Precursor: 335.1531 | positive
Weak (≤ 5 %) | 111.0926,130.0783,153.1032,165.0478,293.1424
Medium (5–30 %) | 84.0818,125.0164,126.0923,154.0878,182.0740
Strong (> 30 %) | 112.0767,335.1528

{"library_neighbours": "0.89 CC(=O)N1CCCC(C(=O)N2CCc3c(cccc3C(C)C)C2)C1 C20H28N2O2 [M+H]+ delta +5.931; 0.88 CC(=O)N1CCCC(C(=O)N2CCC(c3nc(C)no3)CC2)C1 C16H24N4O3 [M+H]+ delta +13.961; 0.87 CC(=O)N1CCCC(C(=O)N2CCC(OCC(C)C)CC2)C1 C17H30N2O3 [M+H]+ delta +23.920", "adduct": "[M+H]+", "neutral_mass": "334.1448", "candidate_formulas": "C15H24ClFN2O3 (-0.4 ppm), C10H21F3N4O5 (-1.7 ppm), C16H19F5N2 (-3.0 ppm), C18H23ClN2O2 (+3.0 ppm), C12H23F4N2O2P (+7.5 ppm); 54 CHNOPSFCl formulas within 10 ppm", "formula": "C18H23ClN2O2", "diagnostic_ions": "125.0164 = chlorobenzyl, 84.0818 = tetrahydropyridinium (piperidine type)", "smiles": "N1(C(C)=O)CCCC(C(=O)N2CC(Cc3ccccc3Cl)C2)C1", "name": "1-(3-{3-[(2-chlorophenyl)methyl]azetidine-1-carbonyl}piperidin-1-yl)ethan-1-one", "instrument": "Bruker timsTOF Pro 2", "collision_energy": "stepped 20/40/60 eV", "ccs": "178.6"}
